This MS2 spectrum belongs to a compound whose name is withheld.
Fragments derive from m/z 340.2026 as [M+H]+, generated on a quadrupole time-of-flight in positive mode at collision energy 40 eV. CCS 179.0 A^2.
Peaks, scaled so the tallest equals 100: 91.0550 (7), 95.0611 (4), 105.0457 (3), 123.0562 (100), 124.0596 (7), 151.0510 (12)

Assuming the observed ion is [M+H]+, M is 340.2026 - 1.0073 = 339.1953 Da.
Of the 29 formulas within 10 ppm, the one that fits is C20H25N3O2 (+1.9 ppm, RDBE 10).
Assign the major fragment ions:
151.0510 C7H7N2O2+, loss of C13H19N
123.0562 C6H7N2O+, loss of C14H19NO
95.0611 C5H7N2+, loss of C15H19NO2
91.0550 C7H7+, loss of C13H19N3O2; benzyl/tropylium
Portions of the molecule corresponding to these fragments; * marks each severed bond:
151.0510 *C(=O)Cn1nc(C)ccc1=O
123.0562 *Cn1nc(C)ccc1=O
91.0550 *Cc1ccccc1
We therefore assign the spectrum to Cc1ccc(=O)n(CC(=O)NCC2(Cc3ccccc3)CCCC2)n1, a compound of formula C20H25N3O2.
